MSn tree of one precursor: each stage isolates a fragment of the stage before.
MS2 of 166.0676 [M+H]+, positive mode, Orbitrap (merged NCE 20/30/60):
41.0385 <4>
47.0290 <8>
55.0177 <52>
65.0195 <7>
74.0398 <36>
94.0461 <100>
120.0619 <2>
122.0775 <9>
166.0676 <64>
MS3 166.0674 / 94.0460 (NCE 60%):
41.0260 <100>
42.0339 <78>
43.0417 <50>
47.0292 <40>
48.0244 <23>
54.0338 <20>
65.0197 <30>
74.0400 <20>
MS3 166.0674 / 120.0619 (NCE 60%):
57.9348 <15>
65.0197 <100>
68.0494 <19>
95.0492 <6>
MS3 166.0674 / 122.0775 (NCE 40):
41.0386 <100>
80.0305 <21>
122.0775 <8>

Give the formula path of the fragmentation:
C6H10F2NO2+, minus C3H4O2 gives C3H6F2N+
C6H10F2NO2+, minus CH2O2 gives C5H8F2N+
C6H10F2NO2+, minus CO2 gives C5H10F2N+
Formula: C6H9F2NO2
Smiles: O=C(O)C1CN(CC(F)F)C1
